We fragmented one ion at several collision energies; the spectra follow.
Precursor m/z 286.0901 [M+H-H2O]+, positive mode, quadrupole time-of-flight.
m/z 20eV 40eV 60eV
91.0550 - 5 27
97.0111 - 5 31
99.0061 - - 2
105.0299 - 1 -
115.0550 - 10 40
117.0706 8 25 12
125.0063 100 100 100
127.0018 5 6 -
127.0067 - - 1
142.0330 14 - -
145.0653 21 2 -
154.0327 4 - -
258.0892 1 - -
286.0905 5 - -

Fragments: 145.0653 C10H9O+, 142.0330 C6H8NOS+, 125.0063 C6H5OS+, 117.0706 C9H9+, 115.0550 C9H7+, 97.0111 C5H5S+, 91.0550 C7H7+
Formula: C16H17NO3S
Smiles: Cc1ccsc1C(=O)NCC(Cc1ccccc1)C(=O)O
Name: 2-benzyl-3-[(3-methylthiophen-2-yl)formamido]propanoic acid
